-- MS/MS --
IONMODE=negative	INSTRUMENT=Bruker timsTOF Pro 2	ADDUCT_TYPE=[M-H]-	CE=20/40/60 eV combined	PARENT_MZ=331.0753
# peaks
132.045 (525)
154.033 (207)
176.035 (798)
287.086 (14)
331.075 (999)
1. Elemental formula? C16H16N2O4S
2. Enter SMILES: Cc1cc(NC(=O)c2cnc(C3CCCO3)s2)ccc1C(=O)O
